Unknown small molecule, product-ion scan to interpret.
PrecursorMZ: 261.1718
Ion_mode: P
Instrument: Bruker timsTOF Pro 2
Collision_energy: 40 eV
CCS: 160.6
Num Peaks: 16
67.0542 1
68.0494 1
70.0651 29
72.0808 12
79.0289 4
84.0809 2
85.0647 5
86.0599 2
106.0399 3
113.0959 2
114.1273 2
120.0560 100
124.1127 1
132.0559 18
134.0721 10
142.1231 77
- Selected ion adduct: [M+H]+
- Which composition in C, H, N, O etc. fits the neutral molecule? C14H20N4O
- Structure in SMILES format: CC1CN(Cc2cnc3ncccn23)C(C)(C)CO1
